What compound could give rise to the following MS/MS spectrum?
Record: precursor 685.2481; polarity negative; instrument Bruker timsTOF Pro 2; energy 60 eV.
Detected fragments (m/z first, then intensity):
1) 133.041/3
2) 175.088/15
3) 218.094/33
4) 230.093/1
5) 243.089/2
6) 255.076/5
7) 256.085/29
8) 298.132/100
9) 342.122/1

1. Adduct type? [2M-H]-
2. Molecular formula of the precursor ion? C32H33N10O8-
3. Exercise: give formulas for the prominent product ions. 298.132 C15H16N5O2-; 256.085 C12H10N5O2-; 218.094 C11H12N3O2-
4. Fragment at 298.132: C15H16N5O2-
5. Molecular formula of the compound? C16H17N5O4
6. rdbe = 11
7. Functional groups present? carboxylic acid; amide; benzene ring; imidazole; pyrazole
8. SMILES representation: CC(C)n1c(=O)[nH]c2ccc(C(=O)Nc3ccn(CC(=O)O)n3)cc21
